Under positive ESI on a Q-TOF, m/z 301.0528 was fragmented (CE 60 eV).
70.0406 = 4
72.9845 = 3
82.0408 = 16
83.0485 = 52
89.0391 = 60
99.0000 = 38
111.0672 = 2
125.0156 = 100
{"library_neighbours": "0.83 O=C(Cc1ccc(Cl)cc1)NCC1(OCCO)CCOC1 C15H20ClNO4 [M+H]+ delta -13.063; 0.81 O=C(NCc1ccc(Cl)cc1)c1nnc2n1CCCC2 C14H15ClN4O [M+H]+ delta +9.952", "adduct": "[M+H]+", "neutral_mass": "300.0448", "formula": "C11H13ClN4O2S", "fragments": "125.0156 C7H6Cl+; 89.0391 C7H5+; 82.0408 C3H4N3+; 70.0406 C2H4N3+", "groups": "sulfonamide, benzene ring, aryl chloride", "smiles": "Cc1cccc(S(=O)(=O)N(C)Cc2nnc[nH]2)c1Cl"}
